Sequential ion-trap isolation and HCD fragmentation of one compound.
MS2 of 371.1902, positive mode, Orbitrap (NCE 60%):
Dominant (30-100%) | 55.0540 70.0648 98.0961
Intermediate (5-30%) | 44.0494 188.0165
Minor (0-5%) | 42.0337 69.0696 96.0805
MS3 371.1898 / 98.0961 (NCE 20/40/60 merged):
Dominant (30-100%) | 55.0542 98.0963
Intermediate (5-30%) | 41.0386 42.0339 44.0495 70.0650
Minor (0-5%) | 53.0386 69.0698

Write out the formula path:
C20H27N4OS+, minus C14H15N3OS gives C6H12N+
1. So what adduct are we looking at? [M+H]+
2. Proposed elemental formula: C20H26N4OS
3. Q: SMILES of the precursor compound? CN1CCC(N2CCN(C(=O)c3ccc(-c4cccs4)nc3)CC2)CC1
4. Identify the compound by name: 1-(1-METHYLPIPERIDIN-4-YL)-4-[6-(THIOPHEN-2-YL)PYRIDINE-3-CARBONYL]PIPERAZINE
